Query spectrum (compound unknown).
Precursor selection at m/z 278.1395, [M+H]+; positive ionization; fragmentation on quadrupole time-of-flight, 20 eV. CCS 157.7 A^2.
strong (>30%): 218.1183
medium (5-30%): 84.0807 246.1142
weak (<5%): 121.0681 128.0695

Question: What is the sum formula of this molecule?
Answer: C15H19NO4
Question: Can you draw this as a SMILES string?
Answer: COC(C(=O)N1CCCCC1C(=O)O)c1ccccc1
